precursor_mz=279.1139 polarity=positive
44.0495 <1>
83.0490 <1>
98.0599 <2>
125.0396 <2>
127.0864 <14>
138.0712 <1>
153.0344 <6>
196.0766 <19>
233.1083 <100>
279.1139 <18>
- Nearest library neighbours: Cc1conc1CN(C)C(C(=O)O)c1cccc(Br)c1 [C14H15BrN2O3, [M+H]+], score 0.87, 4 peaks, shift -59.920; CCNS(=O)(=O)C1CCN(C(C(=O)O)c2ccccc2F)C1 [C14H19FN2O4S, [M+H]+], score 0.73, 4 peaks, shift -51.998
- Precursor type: [M+H]+
- Which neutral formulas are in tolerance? C14H15FN2O3 (-0.2 ppm), C11H20Cl2N4 (+0.4 ppm), C9H16ClFN6O (+2.9 ppm); 16 CHNOPSFCl formulas within 5 ppm
- Which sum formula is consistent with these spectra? C14H15FN2O3
- MS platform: Orbitrap ID-X
- Which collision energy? NCE 20
